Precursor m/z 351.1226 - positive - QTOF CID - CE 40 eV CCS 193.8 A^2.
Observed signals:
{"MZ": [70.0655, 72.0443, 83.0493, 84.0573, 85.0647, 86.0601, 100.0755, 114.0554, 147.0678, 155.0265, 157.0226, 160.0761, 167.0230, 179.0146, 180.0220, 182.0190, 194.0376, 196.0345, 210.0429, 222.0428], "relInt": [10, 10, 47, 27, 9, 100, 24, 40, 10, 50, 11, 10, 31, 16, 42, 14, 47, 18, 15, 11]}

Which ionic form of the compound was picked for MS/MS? [M+H]+. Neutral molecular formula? C16H19ClN4O3. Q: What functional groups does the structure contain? amide, methoxy, benzene ring, aryl chloride. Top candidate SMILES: COc1cc(-c2cn(CC(=O)NC3CCOCC3)nn2)ccc1Cl.
